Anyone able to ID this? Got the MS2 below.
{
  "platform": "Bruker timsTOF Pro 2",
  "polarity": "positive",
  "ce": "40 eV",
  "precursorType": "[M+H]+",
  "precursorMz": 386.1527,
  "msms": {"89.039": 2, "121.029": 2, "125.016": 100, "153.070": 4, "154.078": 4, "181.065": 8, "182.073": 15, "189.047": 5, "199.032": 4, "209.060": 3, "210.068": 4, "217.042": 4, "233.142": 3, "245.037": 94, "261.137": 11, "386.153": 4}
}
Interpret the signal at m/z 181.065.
C13H9O+
m/z 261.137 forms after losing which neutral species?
C7H6Cl
Which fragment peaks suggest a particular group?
125.016 = chlorobenzyl
Q: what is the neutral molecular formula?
C22H24ClNO3
How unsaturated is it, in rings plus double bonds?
11
Compound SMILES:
O=C(c1cccc(OCc2ccc(Cl)cc2)c1)N1CCCC2COCCC21
